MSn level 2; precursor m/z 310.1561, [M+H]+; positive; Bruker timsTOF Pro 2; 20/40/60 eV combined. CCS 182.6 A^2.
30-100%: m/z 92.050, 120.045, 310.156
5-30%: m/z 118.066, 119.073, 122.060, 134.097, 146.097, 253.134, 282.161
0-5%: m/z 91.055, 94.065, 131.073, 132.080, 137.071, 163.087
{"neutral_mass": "309.1477", "formula": "C18H19N3O2", "smiles": "Cc1ccc(N2CCN(C(=O)c3ccc(C)nc3)CC2=O)cc1", "name": "1-(4-methylphenyl)-4-(6-methylpyridine-3-carbonyl)piperazin-2-one"}
